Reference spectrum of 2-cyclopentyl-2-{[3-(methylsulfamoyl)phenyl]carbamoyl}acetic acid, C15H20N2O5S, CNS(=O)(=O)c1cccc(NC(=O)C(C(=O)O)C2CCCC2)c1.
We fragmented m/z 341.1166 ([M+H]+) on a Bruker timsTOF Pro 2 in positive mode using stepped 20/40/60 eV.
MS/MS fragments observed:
| peak_mz | height | Ion |
| :-: | :-: | :-: |
| 79.0542 | 8 | C6H7+ |
| 81.0698 | 29 | C6H9+ |
| 83.0854 | 20 | C6H11+ |
| 87.0076 | 12 | C3H3O3+ |
| 92.0499 | 57 | C6H6N+ |
| 94.0652 | 8 | C6H8N+ |
| 122.0603 | 12 | C7H8NO+ |
| 156.0115 | 26 | C6H6NO2S+ |
| 160.0400 | 12 | C9H6NO2+ |
| 170.0278 | 9 | C7H8NO2S+ |
| 187.0540 | 100 |  |
| 200.1078 | 10 | C13H14NO+ |
| 213.0332 | 32 | C8H9N2O3S+ |
| 224.0018 | 42 | C9H6NO4S+ |
| 255.0443 | 10 | C10H11N2O4S+ |
| 295.1114 | 22 | C14H19N2O3S+ |
CCS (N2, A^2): 184.2
